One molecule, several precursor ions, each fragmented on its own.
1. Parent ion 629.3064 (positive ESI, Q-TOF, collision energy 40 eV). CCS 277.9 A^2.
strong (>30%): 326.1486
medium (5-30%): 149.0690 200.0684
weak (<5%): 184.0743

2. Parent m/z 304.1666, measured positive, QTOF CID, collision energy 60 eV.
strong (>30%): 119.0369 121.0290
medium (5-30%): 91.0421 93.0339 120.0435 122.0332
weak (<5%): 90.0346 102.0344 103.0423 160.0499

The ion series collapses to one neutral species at 303.1586 from 629.3064 as [2M+Na]+; 303.1593 from 304.1666 as [M+H]+.
{"formula": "C16H21N3O3", "fragments": "from the [M+H]+ precursor, 93.0339 C6H5O+", "smiles": "CCCCC(=O)Nc1nonc1-c1ccc(OC(C)C)cc1"}
